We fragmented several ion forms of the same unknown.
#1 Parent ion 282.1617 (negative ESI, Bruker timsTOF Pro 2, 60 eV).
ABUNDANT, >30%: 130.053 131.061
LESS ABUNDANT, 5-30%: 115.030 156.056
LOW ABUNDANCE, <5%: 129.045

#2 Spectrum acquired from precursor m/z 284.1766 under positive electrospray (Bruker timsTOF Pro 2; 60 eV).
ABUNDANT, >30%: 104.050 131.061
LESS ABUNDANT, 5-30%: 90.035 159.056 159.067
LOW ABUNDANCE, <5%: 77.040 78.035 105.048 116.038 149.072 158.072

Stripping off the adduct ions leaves 283.1690 from 282.1617 as [M-H]-; 283.1693 from 284.1766 as [M+H]+.
{"formula": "C17H21N3O", "fragments": "from the [M-H]- precursor, 156.056 C9H6N3-, 131.061 C8H7N2-, 130.053 C8H6N2-, 115.030 C7H3N2-", "smiles": "Cc1nc2c(C(=O)NCC3(C4CC4)CCC3)cccc2[nH]1"}
